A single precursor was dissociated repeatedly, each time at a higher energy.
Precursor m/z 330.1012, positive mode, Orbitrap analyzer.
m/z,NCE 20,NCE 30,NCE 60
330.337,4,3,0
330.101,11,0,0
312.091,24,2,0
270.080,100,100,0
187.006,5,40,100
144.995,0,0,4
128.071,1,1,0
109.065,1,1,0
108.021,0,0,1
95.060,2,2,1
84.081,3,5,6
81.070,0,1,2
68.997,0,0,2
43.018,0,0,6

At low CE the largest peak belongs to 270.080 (C12H16NO4S+); by high CE, 187.006 (C7H7O4S+) is largest.
Adduct	[M+H]+
Fragments	312.091 C14H18NO5S+; 270.080 C12H16NO4S+; 187.006 C7H7O4S+
Formula	C14H19NO6S
Smiles	c1(S(C)(=O)=O)cc(C(=O)N2CCCCC2CC(=O)O)oc1C
